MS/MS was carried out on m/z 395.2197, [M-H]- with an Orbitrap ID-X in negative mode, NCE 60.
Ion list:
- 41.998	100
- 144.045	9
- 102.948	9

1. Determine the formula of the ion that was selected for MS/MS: C21H27N6O2-
2. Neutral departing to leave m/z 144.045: C12H21N5O
3. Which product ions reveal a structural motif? 41.998 = cyanate
4. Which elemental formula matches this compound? C21H28N6O2
5. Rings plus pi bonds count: 11
6. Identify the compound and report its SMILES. NC(=O)c1cc(C2CCCN(C(=O)c3ccc(N4CCCCCC4)nc3)C2)[nH]n1
